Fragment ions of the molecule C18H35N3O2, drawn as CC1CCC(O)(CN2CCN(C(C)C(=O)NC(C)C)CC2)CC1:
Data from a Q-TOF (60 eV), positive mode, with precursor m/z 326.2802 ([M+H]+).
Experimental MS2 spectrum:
67.054:13[C5H7+] 83.061:21[C4H7N2+] 84.081:35[C5H10N+] 97.076:100[C5H9N2+] 109.101:19[C8H13+] 111.092:51[C6H11N2+] 112.099:26[C6H12N2+] 113.107:12[C6H13N2+]
CCS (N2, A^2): 182.8
